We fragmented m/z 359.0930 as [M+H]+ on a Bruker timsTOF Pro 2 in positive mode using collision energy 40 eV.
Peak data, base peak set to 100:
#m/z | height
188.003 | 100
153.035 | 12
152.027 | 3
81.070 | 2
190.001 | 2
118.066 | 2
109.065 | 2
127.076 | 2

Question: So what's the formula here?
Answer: C16H20Cl2N2O3
Question: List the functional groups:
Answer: carboxylic acid, amide, aniline nitrogen, benzene ring, aryl chloride
Question: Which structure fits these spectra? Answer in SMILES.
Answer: CC(Nc1ccc(Cl)cc1Cl)C(=O)NC1CCC(C(=O)O)CC1
